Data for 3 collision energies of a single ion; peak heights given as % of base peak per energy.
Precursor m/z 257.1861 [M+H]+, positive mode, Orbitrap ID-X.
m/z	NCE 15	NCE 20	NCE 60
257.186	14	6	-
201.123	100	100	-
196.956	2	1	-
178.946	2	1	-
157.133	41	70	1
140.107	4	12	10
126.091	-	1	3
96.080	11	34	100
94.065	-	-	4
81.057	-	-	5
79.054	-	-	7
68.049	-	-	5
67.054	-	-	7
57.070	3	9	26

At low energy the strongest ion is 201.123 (C9H17N2O3+), but at high energy 96.080 (C6H10N+) outgrows it.
Label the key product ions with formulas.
201.123 C9H17N2O3+, 157.133 C8H17N2O+, 140.107 C8H14NO+, 96.080 C6H10N+, 57.070 C4H9+
Formula:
C13H24N2O3
Top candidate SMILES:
CC(C)(C)OC(=O)N1CCC2(CC1)CNCCO2
